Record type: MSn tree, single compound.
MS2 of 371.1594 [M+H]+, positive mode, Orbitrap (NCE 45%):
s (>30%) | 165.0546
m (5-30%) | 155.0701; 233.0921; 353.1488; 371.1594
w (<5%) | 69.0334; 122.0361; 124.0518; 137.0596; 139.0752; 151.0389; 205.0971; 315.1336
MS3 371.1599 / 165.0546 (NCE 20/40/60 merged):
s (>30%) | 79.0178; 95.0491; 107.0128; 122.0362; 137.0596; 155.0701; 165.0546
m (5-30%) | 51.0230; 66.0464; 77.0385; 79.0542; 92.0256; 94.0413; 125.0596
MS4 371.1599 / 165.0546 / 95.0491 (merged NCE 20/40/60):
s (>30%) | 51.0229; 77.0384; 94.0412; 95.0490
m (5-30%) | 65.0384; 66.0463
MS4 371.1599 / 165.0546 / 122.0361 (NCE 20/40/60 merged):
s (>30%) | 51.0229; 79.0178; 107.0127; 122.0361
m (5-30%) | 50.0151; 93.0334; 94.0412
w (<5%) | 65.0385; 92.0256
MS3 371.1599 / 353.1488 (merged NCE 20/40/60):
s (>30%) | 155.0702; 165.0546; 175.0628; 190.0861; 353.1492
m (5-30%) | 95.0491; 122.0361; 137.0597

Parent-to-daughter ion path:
C20H23N2O5+, minus C11H14N2O2 gives C9H9O3+, minus C3H2O2 gives C6H7O+
C20H23N2O5+, minus C11H14N2O2 gives C9H9O3+, minus C2H3O gives C7H6O2+
C20H23N2O5+, minus H2O gives C20H21N2O4+
{"formula": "C20H22N2O5", "smiles": "COc1cc(OC)cc(C(=O)Nc2ccc(N3CCCC3=O)c(OC)c2)c1"}
